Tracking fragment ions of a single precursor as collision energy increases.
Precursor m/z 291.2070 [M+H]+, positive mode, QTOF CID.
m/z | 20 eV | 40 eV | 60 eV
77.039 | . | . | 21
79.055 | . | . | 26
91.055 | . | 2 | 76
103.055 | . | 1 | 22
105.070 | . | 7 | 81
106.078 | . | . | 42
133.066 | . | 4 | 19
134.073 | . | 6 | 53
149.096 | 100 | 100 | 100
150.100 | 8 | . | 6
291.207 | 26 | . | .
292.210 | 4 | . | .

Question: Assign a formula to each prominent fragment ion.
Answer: 149.096 C10H13O+, 134.073 C9H10O+, 133.066 C9H9O+, 106.078 C8H10+, 105.070 C8H9+, 103.055 C8H7+, 91.055 C7H7+, 79.055 C6H7+
Question: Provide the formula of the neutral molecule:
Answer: C17H26N2O2
Question: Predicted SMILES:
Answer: COc1c(C)cc(CN(C)C(=O)C2CCC(N)C2)cc1C
